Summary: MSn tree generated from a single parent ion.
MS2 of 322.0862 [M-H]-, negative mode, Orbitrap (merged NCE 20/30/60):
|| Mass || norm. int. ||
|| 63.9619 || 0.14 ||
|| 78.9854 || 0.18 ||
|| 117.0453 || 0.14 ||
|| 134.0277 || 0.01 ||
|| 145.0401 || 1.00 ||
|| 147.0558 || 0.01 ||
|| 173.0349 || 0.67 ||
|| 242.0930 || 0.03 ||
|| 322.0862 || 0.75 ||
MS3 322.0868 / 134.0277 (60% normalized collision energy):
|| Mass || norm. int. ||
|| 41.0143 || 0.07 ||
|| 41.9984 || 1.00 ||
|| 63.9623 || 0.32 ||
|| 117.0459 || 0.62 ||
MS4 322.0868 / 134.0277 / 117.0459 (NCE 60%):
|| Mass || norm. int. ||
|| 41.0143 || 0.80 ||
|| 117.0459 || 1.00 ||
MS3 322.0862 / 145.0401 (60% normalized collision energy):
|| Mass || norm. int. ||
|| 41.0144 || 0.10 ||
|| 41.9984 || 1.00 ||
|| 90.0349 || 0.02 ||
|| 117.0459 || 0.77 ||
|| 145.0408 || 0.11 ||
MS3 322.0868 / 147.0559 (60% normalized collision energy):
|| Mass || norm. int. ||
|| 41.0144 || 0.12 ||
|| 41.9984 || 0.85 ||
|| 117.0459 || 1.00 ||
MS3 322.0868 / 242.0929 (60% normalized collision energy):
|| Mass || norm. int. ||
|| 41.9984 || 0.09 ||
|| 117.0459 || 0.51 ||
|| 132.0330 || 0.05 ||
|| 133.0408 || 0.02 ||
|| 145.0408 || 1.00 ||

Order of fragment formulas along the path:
C14H16N3O4S-, minus C10H8N2O2 gives C4H8NO2S-
C14H16N3O4S-, minus C6H11NO3S gives C8H5N2O-
C14H16N3O4S-, minus C6H9NO3S gives C8H7N2O-
C14H16N3O4S-, minus CH4O2S gives C13H12N3O2-
{"formula": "C14H17N3O4S", "smiles": "CS(=O)(=O)C1CCN(C(=O)Cn2c(=O)[nH]c3ccccc32)C1"}
